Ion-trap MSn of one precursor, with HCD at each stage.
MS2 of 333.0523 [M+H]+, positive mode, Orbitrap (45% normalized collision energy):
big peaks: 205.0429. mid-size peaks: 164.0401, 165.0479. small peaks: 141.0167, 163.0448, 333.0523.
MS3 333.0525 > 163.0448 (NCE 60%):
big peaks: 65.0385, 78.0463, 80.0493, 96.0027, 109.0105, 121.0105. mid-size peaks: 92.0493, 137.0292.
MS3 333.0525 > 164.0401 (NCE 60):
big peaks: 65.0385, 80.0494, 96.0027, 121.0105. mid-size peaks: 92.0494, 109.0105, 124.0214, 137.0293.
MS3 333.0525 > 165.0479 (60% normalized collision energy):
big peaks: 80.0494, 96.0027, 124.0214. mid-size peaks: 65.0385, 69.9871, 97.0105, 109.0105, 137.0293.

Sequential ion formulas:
C16H14FN2OS2+ -(C8H6FOS)-> C8H8N2S+
C16H14FN2OS2+ -(C8H5FOS)-> C8H9N2S+
FORMULA: C16H13FN2OS2
SMILES: Cc1nc2cc(NC(=O)CSc3ccc(F)cc3)ccc2s1
